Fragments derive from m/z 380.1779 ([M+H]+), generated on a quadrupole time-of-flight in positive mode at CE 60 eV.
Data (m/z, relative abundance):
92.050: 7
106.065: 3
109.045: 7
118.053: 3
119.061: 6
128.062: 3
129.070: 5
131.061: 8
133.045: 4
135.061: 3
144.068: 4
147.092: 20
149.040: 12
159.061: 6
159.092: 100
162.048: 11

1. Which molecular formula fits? C22H22FN3O2
2. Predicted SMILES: C1CC2(CC2C(=O)NCCc2nc3ccccc3n2C)c2cc(F)ccc2O1
